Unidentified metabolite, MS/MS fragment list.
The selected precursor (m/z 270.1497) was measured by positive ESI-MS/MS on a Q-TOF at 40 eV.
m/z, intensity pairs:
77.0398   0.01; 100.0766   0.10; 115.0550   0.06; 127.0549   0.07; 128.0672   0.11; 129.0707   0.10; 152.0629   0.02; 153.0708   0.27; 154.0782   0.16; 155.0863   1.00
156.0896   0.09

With [M+H]+ as the ion type, we get M = 270.1497 - 1.0073 = 269.1424.
Formula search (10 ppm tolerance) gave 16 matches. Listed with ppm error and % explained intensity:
C17H19NO2 +3.1 ppm, 89%
C7H17F2N7O2 +4.6 ppm, 85%
C10H16FN7O +8.9 ppm, 86%
The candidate C17H19NO2 wins on explained fragment intensity; error +3.1 ppm, RDBE 9.
Assigned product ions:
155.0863 C12H11+, loss of C5H9NO2
154.0782 C12H10+, loss of C5H10NO2
153.0708 C12H9+, loss of C5H11NO2
129.0707 C10H9+, loss of C7H11NO2
127.0549 C10H7+, loss of C7H13NO2
100.0766 C5H10NO+, loss of C12H10O
Explained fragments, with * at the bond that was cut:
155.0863 *CCc1ccc2ccccc2c1
154.0782 *CCc1ccc2ccccc2c1
153.0708 *CCc1ccc2ccccc2c1
129.0707 *c1ccc2ccccc2c1
So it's O=C(O)C1CCCN1CCc1ccc2ccccc2c1, which fits C17H19NO2.
